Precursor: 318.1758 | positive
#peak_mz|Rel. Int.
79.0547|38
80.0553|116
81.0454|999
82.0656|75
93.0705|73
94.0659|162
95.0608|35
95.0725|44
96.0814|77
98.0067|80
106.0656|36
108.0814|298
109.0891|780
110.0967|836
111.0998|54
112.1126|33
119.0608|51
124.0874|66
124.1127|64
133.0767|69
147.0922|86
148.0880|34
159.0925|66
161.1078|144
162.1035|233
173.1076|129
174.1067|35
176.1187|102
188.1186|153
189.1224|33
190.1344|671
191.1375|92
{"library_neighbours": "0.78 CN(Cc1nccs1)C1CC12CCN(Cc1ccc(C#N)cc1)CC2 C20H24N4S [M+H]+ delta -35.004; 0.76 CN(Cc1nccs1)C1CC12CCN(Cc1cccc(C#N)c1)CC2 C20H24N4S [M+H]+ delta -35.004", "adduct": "[M+H]+", "formula": "C16H23N5S", "precursor_ion": "C16H24N5S+", "fragments": "190.1344 C11H16N3+, 188.1186 C11H14N3+, 162.1035 C9H12N3+, 110.0967 C7H12N+, 109.0891 C7H11N+, 108.0814 C7H10N+, 94.0659 C6H8N+, 81.0454 C4H5N2+", "rdbe": "8", "smiles": "C1(N(C)Cc2nccs2)CC12CCN(Cc1cc[nH]n1)CC2", "instrument": "Bruker timsTOF Pro 2", "collision_energy": "40 eV", "ccs": "168.9"}
